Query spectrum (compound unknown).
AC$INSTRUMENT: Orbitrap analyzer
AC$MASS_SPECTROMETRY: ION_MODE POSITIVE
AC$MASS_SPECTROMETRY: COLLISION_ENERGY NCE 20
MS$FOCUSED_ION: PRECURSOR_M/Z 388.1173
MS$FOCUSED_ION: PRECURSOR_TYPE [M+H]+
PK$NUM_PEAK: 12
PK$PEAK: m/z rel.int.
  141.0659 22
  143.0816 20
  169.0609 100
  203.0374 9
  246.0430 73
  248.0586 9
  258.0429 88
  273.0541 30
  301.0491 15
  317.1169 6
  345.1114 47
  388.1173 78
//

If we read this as [M+H]+, the neutral should be 388.1173 - 1.0073 = 387.1100 Da.
Elemental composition C18H18ClN5O3 (+0.5 ppm, RDBE 12), picked from 67 formulas within 5 ppm.
Assign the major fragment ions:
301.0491 C14H10ClN4O2+, loss of morpholine (C4H9NO)
273.0541 C13H10ClN4O+, loss of C5H9NO2
258.0429 C13H9ClN3O+, loss of C5H10N2O2
The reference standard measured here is 5-(3-CHLOROPHENYL)-7-METHYL-2-[2-(MORPHOLIN-4-YL)-2-OXOETHYL]-2H,3H-[1,2,4]TRIAZOLO[4,3-C]PYRIMIDIN-3-ONE, C18H18ClN5O3, c1(C)cc2nn(CC(=O)N3CCOCC3)c(=O)n2c(-c2cccc(Cl)c2)n1.
Caveat: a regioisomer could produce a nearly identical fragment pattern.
